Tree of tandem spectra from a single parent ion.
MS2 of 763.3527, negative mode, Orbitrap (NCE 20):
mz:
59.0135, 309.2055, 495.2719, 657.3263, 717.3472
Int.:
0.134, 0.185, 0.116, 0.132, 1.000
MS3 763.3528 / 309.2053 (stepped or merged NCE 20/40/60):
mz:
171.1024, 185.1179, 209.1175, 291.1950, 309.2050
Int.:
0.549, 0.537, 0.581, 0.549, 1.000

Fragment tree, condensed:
C39H55O15-, minus C21H26O11 gives C18H29O4-
{"adduct": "[M+HCOO]-", "formula": "C38H54O13", "class": "Steroids and steroid derivatives / Steroidal glycosides", "np_class": "Terpenoids > Triterpenoids", "smiles": "CC(=O)OC(C)(C)C=CC(=O)C(C)(O)C1C(O)CC2(C)C3CC=C4C(C=C(OC5OC(CO)C(O)C(O)C5O)C(=O)C4(C)C)C3(C)C(=O)CC12C", "main_genus": "Citrullus"}
